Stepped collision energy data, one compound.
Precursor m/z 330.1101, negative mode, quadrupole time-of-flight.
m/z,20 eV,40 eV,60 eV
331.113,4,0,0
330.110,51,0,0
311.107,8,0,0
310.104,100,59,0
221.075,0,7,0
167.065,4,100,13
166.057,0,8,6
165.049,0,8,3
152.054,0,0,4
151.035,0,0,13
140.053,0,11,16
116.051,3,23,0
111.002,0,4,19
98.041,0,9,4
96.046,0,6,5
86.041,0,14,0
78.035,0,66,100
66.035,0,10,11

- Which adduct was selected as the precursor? [M-H]-
- Label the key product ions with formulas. 310.104 C14H17FN3O2S-; 167.065 C8H11N2S-; 111.002 C4H3N2S-; 86.041 C4H5FN-; 66.035 C4H4N-
- MolecularFormula: C14H19F2N3O2S
- Suggested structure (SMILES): CC1(C)CCc2sc(NC(=O)N3CCOCC(F)(F)C3)nc21
